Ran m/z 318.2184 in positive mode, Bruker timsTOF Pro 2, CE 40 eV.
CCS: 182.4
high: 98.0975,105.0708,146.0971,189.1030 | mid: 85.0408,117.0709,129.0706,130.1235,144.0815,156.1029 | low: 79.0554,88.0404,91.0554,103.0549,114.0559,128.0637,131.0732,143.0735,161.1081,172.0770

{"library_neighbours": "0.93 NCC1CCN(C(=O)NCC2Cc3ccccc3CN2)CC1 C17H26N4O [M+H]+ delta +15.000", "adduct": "[M+H]+", "candidate_formulas": "C15H28FN3O3 (-1.1 ppm), C18H27N3O2 (+2.5 ppm), C17H32ClNO2 (-3.3 ppm), C13H28ClN7 (+5.2 ppm), C11H24FN9O (+7.4 ppm); 12 CHNOPSFCl formulas within 10 ppm", "formula": "C18H27N3O2", "smiles": "COC1(C)CCN(C(=O)NCC2Cc3ccccc3CN2)CC1"}
